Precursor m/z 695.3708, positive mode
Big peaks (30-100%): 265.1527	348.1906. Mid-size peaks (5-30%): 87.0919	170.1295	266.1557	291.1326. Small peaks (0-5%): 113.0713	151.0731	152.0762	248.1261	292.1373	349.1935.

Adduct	[2M+H]+
Formula	C16H24F3N3O2
Precursor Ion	C32H49F6N6O4+
Fragments	265.1527 C12H20F3N2O+; 248.1261 C12H17F3NO+; 170.1295 C8H16N3O+; 151.0731 C7H10F3+; 113.0713 C5H9N2O+; 87.0919 C4H11N2+
Groups	amide; urea; pyrrolidine; trifluoromethyl
Name	3-cyclopropyl-1-{1-[3-(trifluoromethyl)cyclohexanecarbonyl]pyrrolidin-3-yl}urea
Smiles	C1(NC(=O)NC2CCN(C(=O)C3CCCC(C(F)(F)F)C3)C2)CC1
Instrument	Bruker timsTOF Pro 2
Collision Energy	60 eV
Ccs	242.2
